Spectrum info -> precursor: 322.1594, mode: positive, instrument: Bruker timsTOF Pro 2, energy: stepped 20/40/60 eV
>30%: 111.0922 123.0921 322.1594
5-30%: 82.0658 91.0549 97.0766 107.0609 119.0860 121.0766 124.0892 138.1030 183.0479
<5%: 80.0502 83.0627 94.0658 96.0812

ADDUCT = [M+H]+
NEUTRAL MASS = 321.1511
PRECURSOR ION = C16H24N3O2S+
FRAGMENTS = 183.0479 C9H11O2S+, 138.1030 C7H12N3+, 123.0921 C7H11N2+, 121.0766 C7H9N2+, 119.0860 C9H11+, 111.0922 C6H11N2+, 107.0609 C6H7N2+, 97.0766 C5H9N2+
FORMULA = C16H23N3O2S
RDBE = 7
GROUPS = sulfonamide; benzene ring; pyrazole
SMILES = Cc1cc(C)c(S(=O)(=O)NCc2c(C)nn(C)c2C)c(C)c1
